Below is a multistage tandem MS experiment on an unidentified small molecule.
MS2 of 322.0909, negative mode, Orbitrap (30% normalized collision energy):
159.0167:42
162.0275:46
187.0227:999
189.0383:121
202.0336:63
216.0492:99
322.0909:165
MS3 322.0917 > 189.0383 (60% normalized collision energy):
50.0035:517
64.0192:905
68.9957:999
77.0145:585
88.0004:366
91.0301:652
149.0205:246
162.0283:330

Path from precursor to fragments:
C14H11F3N5O- -(C8H7NO)-> C6H4F3N4-
{"adduct": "[M-H]-", "formula": "C14H12F3N5O", "smiles": "OC(CNc1ccc2nnc(C(F)(F)F)n2n1)c1ccccc1", "name": "1-phenyl-2-{[3-(trifluoromethyl)-[1,2,4]triazolo[4,3-b]pyridazin-6-yl]amino}ethan-1-ol"}
